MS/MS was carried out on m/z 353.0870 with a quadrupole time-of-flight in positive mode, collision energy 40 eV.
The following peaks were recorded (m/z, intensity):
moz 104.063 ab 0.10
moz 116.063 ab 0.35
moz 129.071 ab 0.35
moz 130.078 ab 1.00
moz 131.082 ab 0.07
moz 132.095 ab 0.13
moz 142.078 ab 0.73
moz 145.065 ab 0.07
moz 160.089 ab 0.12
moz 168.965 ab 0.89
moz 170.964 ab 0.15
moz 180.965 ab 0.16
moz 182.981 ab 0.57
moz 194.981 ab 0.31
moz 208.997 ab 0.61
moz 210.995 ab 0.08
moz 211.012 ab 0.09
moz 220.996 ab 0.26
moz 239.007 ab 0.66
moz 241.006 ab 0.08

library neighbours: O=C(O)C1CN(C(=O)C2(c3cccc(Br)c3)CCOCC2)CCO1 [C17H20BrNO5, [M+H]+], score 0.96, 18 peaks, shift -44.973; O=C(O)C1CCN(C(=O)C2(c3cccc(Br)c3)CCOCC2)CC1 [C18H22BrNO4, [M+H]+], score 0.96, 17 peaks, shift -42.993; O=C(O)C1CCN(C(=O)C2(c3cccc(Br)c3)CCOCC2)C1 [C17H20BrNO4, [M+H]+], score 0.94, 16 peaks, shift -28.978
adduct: [M+H]+
formula: C16H21BrN2O2
precursor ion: C16H22BrN2O2+
smiles: NC1CCN(C(=O)C2(c3cccc(Br)c3)CCOCC2)C1
